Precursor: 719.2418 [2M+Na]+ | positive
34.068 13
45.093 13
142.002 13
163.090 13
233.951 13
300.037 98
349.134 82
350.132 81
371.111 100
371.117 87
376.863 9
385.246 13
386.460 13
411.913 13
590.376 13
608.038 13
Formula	C16H20N4O3S
Smiles	Cc1ccccc1-c1nnc(S(=O)(=O)CC(=O)N(C)C2CC2)n1C
Name	N-cyclopropyl-N-methyl-2-{[4-methyl-5-(2-methylphenyl)-4H-1,2,4-triazol-3-yl]sulfonyl}acetamide
Instrument	Bruker timsTOF Pro 2
Collision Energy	60 eV
Ccs	253.9
